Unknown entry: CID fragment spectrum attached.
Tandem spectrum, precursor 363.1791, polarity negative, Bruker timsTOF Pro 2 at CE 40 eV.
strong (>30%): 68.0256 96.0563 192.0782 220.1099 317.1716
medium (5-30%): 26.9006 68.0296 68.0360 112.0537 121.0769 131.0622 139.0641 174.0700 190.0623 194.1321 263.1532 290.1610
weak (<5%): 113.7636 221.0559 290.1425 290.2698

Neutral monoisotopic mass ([M+HCOO]-): 363.1791 - 44.9982 = 318.1809 Da
Mass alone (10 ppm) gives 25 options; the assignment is C15H22N6O2, error +1.5 ppm, RDBE 8.
Consistent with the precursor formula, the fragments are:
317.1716 C15H21N6O2-, loss of formic acid from the adduct (CH2O2)
220.1099 C11H14N3O2-, loss of C5H9N3O2
192.0782 C9H10N3O2-, loss of C7H13N3O2
96.0563 C4H6N3-, loss of C12H17N3O4
68.0256 C2H2N3-, loss of C14H21N3O4
Fragmentation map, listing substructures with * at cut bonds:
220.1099 *C(=O)NC1CCCOC1c1cnn(CC)c1
192.0782 *C(=O)NC1CCCOC1c1cnn(*)c1
96.0563 *C(C)n1cncn1
68.0256 *n1cncn1
Spectrum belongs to N-[(2R,3S)-2-(1-ethyl-1H-pyrazol-4-yl)oxan-3-yl]-2-(1H-1,2,4-triazol-1-yl)propanamide (C15H22N6O2); structure given as CCn1cc(C2OCCCC2NC(=O)C(C)n2cncn2)cn1.
